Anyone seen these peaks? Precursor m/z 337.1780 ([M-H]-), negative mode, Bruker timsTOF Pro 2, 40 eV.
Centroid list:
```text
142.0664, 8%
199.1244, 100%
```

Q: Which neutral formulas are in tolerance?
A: C18H22N6O (-0.7 ppm), C15H28F2N2O2S (+3.9 ppm), C14H28ClFN4O2 (-9.5 ppm); 34 CHNOPSFCl formulas within 10 ppm
Q: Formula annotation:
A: C18H22N6O
Q: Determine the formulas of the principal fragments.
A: 199.1244 C13H15N2-, 142.0664 C10H8N-
Q: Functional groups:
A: urea, benzene ring, indole, piperidine
Q: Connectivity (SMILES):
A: Cn1cnc(CNC(=O)N2CCC(c3c[nH]c4ccccc34)CC2)n1
